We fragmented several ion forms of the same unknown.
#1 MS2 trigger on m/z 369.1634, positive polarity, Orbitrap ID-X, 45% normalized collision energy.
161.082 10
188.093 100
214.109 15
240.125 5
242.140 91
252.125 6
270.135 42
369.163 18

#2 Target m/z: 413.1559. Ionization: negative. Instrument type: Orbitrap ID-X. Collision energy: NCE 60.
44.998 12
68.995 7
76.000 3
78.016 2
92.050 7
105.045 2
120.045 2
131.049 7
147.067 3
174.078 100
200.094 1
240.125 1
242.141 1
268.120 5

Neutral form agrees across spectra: 368.1561 from 369.1634 as [M+H]+, 368.1577 from 413.1559 as [M+HCOO]-.
Best-fit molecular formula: C16H19F3N6O. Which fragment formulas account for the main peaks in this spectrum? from the [M+H]+ precursor, 270.135 C14H16N5O+; 242.140 C13H16N5+; 214.109 C11H12N5+; 188.093 C9H10N5+; 161.082 C8H9N4+. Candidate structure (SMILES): Cn1nccc1-c1ccc(N2CCC(C(=O)NCC(F)(F)F)CC2)nn1.
